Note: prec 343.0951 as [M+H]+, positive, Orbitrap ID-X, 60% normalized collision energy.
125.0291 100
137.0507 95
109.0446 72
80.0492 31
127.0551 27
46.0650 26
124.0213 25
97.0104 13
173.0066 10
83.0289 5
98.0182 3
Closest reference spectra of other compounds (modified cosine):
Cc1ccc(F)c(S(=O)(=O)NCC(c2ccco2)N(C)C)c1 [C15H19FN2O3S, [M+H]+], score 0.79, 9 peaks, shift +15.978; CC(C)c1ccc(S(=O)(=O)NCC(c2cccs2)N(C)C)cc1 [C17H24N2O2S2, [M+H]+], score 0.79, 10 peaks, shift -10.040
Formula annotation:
C15H19FN2O2S2
What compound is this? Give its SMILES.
Cc1cc(S(=O)(=O)NCC(c2ccsc2)N(C)C)ccc1F
